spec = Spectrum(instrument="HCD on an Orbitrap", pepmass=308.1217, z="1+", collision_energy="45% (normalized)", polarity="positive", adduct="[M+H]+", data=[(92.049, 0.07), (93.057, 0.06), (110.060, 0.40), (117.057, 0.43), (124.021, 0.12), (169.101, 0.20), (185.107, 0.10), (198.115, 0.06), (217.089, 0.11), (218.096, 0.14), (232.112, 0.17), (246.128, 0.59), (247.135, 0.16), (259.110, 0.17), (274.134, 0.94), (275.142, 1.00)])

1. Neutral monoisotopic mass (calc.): 307.1143
2. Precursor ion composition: C18H18N3S+
3. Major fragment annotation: 185.107 C12H13N2+; 124.021 C6H6NS+; 93.057 C6H7N+; 92.049 C6H6N+
4. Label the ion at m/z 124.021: C6H6NS+
5. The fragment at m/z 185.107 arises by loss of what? C6H5NS
6. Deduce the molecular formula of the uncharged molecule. C18H17N3S
7. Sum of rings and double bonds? 12
8. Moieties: thioether; benzene ring; pyridine
9. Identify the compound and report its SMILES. CCc1ccc(-c2ccc(SCc3ccccn3)nn2)cc1
